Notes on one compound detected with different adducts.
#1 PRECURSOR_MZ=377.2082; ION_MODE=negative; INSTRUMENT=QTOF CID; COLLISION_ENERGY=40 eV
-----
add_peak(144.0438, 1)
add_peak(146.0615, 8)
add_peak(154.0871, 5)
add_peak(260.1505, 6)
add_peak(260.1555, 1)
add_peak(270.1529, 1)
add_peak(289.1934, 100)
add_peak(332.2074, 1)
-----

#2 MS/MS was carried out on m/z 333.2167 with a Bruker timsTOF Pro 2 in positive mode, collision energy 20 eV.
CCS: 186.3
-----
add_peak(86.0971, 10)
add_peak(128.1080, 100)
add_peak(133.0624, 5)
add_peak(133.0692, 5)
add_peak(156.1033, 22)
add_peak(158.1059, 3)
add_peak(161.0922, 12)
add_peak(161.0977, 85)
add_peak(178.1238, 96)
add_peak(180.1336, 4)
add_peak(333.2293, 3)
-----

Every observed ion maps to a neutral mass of 332.2100 from 377.2082 as [M+HCOO]-, 332.2094 from 333.2167 as [M+H]+.
formula: C19H28N2O3
fragments: from the [M+H]+ precursor, 178.1238 C11H16NO+; 161.0977 C11H13O+; 156.1033 C8H14NO2+; 128.1080 C7H14NO+; 86.0971 C5H12N+
name: (2S)-2-acetamido-N-[(1R,2S)-2-(4-ethoxyphenyl)cyclopropyl]-3,3-dimethylbutanamide
smiles: CCOc1ccc(C2CC2NC(=O)C(NC(C)=O)C(C)(C)C)cc1
